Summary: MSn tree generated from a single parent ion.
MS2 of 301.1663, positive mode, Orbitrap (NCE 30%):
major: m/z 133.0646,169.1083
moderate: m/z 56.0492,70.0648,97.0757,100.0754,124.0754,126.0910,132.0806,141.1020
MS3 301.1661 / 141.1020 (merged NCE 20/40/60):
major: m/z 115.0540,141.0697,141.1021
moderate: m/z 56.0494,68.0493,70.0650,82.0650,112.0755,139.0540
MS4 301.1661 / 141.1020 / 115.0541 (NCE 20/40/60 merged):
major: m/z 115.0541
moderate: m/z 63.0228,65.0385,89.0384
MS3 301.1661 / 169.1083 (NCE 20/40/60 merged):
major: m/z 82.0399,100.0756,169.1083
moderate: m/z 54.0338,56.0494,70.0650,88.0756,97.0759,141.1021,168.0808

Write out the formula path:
C16H21N4O2+, minus C9H8O gives C7H13N4O+
Q: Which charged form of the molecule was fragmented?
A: [M+H]+
Q: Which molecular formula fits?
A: C16H20N4O2
Q: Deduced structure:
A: OC1c2ccccc2CC1n1cc(CN2CCOCC2)nn1
